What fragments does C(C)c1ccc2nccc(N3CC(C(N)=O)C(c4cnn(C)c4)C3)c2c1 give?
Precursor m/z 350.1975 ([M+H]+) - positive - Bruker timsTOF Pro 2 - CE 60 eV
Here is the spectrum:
156.0686 100 C10H8N2+
185.1079 54 C12H13N2+
170.0846 30 C11H10N2+
143.0731 24 C10H9N+
129.0578 14 C9H7N+
169.0765 13 C11H9N2+
157.0891 13 C11H11N+
155.0621 7 C10H7N2+
142.0656 5 C10H8N+
263.1294 5 C16H15N4+
211.1234 5 C14H15N2+
